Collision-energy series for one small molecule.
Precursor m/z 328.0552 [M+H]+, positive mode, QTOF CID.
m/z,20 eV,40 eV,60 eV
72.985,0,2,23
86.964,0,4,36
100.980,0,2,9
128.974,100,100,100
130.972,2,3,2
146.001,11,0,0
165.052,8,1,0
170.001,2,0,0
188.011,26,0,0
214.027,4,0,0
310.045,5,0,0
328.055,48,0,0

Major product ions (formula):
188.011 C7H7ClNO3+, 146.001 C5H5ClNO2+, 128.974 C5H2ClO2+, 72.985 C3H2Cl+
Determine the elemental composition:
C15H12ClF2NO3
Report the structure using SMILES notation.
O=C(c1ccoc1Cl)N1CC(O)CC1c1ccc(F)c(F)c1
Library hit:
1-(2-chlorofuran-3-carbonyl)-5-(3,4-difluorophenyl)pyrrolidin-3-ol
